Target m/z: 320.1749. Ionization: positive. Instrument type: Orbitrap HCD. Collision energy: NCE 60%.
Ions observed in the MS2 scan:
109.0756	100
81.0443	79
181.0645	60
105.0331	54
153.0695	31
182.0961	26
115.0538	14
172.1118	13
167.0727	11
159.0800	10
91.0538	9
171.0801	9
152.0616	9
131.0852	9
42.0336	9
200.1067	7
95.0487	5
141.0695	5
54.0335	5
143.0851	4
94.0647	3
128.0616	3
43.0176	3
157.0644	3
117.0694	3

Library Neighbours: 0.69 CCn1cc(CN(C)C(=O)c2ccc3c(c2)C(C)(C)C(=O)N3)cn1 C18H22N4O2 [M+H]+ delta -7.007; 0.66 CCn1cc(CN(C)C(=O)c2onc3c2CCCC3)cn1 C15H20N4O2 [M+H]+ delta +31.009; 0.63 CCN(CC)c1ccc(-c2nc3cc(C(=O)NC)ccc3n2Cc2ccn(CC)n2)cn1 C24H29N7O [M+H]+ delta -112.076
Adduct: [M+H]+
Formula: C20H21N3O
Fragments: 181.0645 C13H9O+, 153.0695 C12H9+, 109.0756 C6H9N2+, 105.0331 C7H5O+, 81.0443 C4H5N2+
